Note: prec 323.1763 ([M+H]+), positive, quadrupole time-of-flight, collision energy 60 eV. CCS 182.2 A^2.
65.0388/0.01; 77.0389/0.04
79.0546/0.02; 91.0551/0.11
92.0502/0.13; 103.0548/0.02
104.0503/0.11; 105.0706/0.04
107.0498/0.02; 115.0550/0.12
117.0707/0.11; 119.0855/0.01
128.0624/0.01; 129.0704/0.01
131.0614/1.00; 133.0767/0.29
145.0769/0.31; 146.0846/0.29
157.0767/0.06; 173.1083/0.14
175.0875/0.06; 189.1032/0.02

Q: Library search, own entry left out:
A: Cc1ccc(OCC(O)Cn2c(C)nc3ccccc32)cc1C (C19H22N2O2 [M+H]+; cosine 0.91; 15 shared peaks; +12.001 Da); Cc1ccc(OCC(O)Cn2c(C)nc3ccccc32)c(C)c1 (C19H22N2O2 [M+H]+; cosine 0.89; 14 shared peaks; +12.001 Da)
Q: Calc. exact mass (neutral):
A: 322.1681
Q: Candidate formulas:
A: C18H27O3P (-2.4 ppm), C20H22N2O2 (+2.8 ppm), C17H26ClF3 (+4.7 ppm), C10H26N8S2 (-9.8 ppm); 28 CHNOPSFCl formulas within 10 ppm
Q: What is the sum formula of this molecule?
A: C20H22N2O2
Q: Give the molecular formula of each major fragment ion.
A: 146.0846 C9H10N2+; 145.0769 C9H9N2+; 131.0614 C8H7N2+
Q: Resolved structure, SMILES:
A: Cc1nc2ccccc2n1CC(O)COc1ccc2c(c1)CCC2
